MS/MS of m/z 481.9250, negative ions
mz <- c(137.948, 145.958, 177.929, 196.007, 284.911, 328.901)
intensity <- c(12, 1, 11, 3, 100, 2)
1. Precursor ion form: [M-H]-
2. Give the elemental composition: C18H11Cl2N3O3S3
3. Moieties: amide, sulfone, nitrile, benzene ring, pyridine, thiophene, aryl chloride
4. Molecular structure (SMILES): C(#N)c1cc(C(=O)Nc2ccc(S(C)(=O)=O)cc2)sc1Sc1c(Cl)cncc1Cl
5. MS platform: Orbitrap ID-X
6. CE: 30% (normalized)
